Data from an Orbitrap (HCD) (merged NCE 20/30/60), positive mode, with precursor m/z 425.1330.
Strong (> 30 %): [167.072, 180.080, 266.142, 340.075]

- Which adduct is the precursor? [M+H-H2O]+
- Neutral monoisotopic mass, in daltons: 442.1363
- Parent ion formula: C23H22FN2O3S+
- Annotate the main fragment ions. 266.142 C17H18N2O+; 180.080 C13H10N+
- Which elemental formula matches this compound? C23H23FN2O4S
- Calc. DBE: 13
- What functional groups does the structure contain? alcohol, sulfonamide, benzene ring, indole, aryl fluoride
- Elucidated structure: O=S(=O)(c1ccc(F)cc1)N(CCO)CC(O)Cn1c2ccccc2c2ccccc21
